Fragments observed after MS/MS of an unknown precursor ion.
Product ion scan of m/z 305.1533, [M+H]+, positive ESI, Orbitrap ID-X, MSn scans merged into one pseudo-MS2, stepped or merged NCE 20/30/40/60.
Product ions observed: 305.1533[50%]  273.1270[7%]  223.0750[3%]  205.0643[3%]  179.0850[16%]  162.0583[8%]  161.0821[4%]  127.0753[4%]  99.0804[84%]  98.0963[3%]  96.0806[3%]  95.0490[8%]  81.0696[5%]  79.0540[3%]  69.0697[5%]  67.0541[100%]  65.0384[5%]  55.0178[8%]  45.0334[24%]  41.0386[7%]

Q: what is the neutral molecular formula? C13H24N2O4S. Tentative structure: COCC1(C(=O)N2CC(C)C(CS(N)(=O)=O)C2)CCC1. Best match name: rac-[(3R,4R)-1-[1-(methoxymethyl)cyclobutanecarbonyl]-4-methylpyrrolidin-3-yl]methanesulfonamide.
